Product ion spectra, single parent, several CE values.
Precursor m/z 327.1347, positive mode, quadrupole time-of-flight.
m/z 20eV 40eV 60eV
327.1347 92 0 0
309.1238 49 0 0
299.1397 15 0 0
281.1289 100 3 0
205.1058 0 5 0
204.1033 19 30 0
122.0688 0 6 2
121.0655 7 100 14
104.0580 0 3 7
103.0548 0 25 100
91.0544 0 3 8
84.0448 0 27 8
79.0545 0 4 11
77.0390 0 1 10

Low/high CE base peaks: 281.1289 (C17H17N2O2+) / 103.0548 (C8H7+).
adduct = [M+H]+
fragments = 309.1238 C18H17N2O3+; 299.1397 C17H19N2O3+; 281.1289 C17H17N2O2+; 204.1033 C12H14NO2+; 121.0655 C8H9O+; 103.0548 C8H7+; 84.0448 C4H6NO+; 79.0545 C6H7+
formula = C18H18N2O4
smiles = c1ccccc1C1CN(C(=O)c2ccc(C(=O)O)nc2)CC(C)O1
